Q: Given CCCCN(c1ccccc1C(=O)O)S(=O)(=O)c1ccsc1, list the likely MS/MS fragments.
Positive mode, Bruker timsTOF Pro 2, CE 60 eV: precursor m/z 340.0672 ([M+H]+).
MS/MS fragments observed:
**>30%** 132.045
**5-30%** 77.040,105.034
**<5%** 104.050,118.065
CCS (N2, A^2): 167.2
